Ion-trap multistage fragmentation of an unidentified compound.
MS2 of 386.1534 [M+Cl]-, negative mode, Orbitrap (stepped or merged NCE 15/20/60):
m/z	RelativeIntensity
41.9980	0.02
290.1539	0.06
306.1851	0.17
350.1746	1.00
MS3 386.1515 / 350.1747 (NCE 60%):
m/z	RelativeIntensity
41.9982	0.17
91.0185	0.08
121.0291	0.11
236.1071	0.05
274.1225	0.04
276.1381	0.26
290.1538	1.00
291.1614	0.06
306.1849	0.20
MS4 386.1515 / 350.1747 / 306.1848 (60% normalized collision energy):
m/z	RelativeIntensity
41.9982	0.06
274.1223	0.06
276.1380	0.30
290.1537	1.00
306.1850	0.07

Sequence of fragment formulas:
C22H25ClNO3-, minus ClH gives C22H24NO3-, minus CO2 gives C21H24NO-
Proposed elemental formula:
C22H25NO3
Class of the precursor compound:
Benzenoids > Tetralins
Give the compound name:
Tamibarotene
Proposed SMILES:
CC1(C)CCC(C)(C)c2cc(NC(=O)c3ccc(C(=O)O)cc3)ccc21
